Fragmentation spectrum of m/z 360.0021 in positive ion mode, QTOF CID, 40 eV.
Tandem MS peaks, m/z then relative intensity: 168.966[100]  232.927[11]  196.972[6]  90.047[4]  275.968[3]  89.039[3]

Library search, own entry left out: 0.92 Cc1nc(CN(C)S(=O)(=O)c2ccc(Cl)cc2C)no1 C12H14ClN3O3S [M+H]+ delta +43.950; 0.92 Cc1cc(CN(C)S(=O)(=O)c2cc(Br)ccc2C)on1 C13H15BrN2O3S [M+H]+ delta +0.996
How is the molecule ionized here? [M+H]+
Exact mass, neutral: 358.9939
What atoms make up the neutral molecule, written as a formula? C12H14BrN3O3S
Main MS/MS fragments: 275.968 C9H11BrNO2S+, 232.927 C7H6BrO2S+, 168.966 C7H6Br+, 90.047 C7H6+
Can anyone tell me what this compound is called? 5-bromo-N,2-dimethyl-N-[(3-methyl-1,2,4-oxadiazol-5-yl)methyl]benzene-1-sulfonamide
Report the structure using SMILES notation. Cc1noc(CN(C)S(=O)(=O)c2cc(Br)ccc2C)n1
